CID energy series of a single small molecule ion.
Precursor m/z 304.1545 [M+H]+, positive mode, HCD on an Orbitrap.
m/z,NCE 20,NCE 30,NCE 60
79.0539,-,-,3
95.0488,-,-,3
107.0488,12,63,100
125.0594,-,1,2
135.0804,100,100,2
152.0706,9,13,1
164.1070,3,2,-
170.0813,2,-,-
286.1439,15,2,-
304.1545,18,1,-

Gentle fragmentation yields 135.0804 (C9H11O+) as the main ion, while stronger fragmentation makes 107.0488 (C7H7O+) the main ion.
- What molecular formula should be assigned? C17H21NO4
- Which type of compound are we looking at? Benzene and substituted derivatives / Phenethylamines
- Candidate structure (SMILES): CC(Cc1ccc(O)cc1)NCC(O)c1cc(O)cc(O)c1
- Compound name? fenoterol
